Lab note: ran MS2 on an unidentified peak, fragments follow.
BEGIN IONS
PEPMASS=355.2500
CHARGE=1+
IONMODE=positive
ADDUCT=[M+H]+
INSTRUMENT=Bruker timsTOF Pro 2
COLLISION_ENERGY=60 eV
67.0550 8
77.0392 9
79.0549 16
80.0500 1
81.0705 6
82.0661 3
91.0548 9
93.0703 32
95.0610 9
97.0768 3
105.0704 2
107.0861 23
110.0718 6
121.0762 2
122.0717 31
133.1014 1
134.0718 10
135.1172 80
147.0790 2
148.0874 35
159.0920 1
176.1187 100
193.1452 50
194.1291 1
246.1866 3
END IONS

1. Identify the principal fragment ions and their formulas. 193.1452 C10H17N4+; 176.1187 C10H14N3+; 135.1172 C10H15+
2. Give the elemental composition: C21H30N4O
3. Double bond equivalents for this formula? 9
4. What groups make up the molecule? amide; aniline nitrogen; piperidine
5. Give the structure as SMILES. C1(NC(=O)C2C3CC4CC(C3)CC2C4)CCCN(c2ccc(C)nn2)C1
